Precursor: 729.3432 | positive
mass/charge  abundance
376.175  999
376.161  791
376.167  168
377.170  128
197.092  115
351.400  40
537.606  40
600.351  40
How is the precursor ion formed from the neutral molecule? [2M+Na]+
So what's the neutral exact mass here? 353.1773
What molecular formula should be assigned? C17H27N3O3S
Structure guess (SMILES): CCOCC1CCCN(c2ccc(S(=O)(=O)NCC3CC3)cn2)C1
Which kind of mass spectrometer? Bruker timsTOF Pro 2
Collision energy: 60 eV
Collision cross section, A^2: 271.6
